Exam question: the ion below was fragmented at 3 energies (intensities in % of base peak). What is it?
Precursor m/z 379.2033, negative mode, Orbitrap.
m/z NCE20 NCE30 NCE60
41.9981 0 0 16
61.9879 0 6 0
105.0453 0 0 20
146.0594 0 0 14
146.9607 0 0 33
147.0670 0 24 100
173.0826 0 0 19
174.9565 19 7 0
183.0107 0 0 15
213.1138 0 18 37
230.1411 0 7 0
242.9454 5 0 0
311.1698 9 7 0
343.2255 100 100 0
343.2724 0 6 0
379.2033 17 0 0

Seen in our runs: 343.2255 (C18H27N6O-) tops the low-energy scan, 147.0670 (C7H7N4-) tops the high-energy scan.
adduct	[M+Cl]-
fragments	343.2255 C18H27N6O-; 213.1138 C12H13N4-; 173.0826 C9H9N4-; 147.0670 C7H7N4-; 146.0594 C7H6N4-; 105.0453 C6H5N2-; 41.9981 CNO-
formula	C18H28N6O
smiles	CCN(CC)CC(=O)NCC1CC(Nc2ncnc3cc(C)[nH]c23)C1
name	2-(diethylamino)-N-{[3-({6-methyl-5H-pyrrolo[3,2-d]pyrimidin-4-yl}amino)cyclobutyl]methyl}acetamide
